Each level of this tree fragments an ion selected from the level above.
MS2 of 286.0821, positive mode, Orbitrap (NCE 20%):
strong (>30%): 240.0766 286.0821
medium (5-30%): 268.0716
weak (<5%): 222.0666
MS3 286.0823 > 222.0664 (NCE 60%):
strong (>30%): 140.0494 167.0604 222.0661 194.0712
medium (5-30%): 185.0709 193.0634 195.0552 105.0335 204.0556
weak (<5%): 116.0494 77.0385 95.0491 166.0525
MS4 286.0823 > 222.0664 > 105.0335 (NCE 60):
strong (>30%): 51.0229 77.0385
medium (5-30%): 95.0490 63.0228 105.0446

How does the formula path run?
C14H12N3O4+ -(CH4O3)-> C13H8N3O+ -(C6H3N3)-> C7H5O+
{"adduct": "[M+H]+", "formula": "C14H11N3O4", "smiles": "O=C(O)C(Cc1cnc[nH]1)N1C(=O)c2ccccc2C1=O", "name": "phathalic-anhydride L-histidine"}
